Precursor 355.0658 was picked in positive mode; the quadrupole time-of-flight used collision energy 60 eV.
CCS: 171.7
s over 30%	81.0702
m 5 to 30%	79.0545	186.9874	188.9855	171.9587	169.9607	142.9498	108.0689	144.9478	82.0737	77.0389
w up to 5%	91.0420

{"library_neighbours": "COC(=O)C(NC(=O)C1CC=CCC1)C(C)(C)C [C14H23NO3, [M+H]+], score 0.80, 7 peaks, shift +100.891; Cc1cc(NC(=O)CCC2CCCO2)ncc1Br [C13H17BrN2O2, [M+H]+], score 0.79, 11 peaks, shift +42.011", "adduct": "[M+H]+", "neutral_mass": "354.0579", "formula": "C15H19BrN2O3", "precursor_ion": "C15H20BrN2O3+", "groups": "ester; amide; methoxy; pyridine; aryl bromide", "smiles": "COC(=O)C1CCCC(C(=O)Nc2ccc(Br)c(C)n2)C1", "name": "methyl 3-[(5-bromo-6-methylpyridin-2-yl)carbamoyl]cyclohexane-1-carboxylate"}
